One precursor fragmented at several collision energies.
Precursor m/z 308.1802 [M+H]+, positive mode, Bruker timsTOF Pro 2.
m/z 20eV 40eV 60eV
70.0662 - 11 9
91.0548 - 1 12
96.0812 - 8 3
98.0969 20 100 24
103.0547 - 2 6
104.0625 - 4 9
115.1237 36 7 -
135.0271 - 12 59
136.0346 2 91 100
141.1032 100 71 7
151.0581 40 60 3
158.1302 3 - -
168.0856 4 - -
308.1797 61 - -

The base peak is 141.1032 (C7H13N2O+) when the collision energy is low and 136.0346 (C8H8S+) when it is high.
1. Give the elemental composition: C16H25N3OS
2. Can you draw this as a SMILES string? CSc1ccccc1C(C)NC(=O)NC1CCN(C)CC1
